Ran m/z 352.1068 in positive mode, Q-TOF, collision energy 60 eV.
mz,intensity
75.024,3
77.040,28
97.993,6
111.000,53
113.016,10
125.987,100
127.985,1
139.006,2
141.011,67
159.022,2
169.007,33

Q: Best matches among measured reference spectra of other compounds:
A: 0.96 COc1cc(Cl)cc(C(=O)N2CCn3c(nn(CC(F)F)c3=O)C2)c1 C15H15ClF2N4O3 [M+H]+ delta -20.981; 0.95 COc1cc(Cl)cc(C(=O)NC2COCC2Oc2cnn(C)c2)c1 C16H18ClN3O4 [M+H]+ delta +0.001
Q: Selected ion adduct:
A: [M+H]+
Q: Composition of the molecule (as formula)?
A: C16H18ClN3O4
Q: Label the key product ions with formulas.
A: 169.007 C8H6ClO2+, 141.011 C7H6ClO+, 113.016 C6H6Cl+, 111.000 C6H4Cl+, 97.993 C5H3Cl+, 77.040 C6H5+
Q: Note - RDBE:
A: 9
Q: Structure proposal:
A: COc1cc(Cl)cc(C(=O)N2CC(C)OC(c3nnc(C)o3)C2)c1
